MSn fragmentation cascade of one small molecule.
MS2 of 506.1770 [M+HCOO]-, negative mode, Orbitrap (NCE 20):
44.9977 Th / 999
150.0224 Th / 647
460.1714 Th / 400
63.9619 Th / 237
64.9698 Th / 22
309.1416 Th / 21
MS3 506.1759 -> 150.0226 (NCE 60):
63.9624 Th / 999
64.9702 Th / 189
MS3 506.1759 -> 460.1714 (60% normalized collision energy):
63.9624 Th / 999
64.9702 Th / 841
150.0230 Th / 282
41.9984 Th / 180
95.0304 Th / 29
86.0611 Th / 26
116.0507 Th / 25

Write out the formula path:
C24H29FN3O6S- -(C20H21FN2O3)-> C4H8NO3S-
C24H29FN3O6S- -(CH2O2)-> C23H27FN3O4S-
Molecular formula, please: C23H28FN3O4S
Q: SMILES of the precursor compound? O=C(NCc1ccccc1CS(=O)(=O)N1CCOCC1)N1CCCC1c1ccc(F)cc1
